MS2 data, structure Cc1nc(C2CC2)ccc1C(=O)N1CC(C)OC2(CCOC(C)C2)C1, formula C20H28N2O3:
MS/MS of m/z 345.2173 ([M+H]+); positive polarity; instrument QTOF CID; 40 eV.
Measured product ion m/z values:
105.0704	2	C8H9+
117.0578	4	C8H7N+
120.0450	2	C7H6NO+
132.0812	29	C9H10N+
160.0763	100	C10H10NO+
162.0918	26	C10H12NO+
345.2176	27	C20H29N2O3+
CCS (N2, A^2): 190.7
